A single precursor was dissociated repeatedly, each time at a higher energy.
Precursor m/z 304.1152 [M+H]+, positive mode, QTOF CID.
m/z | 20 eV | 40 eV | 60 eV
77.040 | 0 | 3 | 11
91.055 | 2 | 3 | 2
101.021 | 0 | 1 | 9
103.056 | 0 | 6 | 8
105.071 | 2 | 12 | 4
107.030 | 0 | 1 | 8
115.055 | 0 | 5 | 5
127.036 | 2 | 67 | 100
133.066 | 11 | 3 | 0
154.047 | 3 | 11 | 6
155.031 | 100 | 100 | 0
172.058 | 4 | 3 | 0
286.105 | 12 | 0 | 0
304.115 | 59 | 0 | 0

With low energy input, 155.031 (C8H5F2O+) is the prominent product ion; with high energy input, 127.036 (C7H5F2+) is.
Fragments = 286.105 C17H14F2NO+, 155.031 C8H5F2O+, 154.047 C8H6F2N+, 127.036 C7H5F2+
Formula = C17H15F2NO2
Smiles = O=C(NC1(c2ccccc2)COC1)c1ccc(C(F)F)cc1
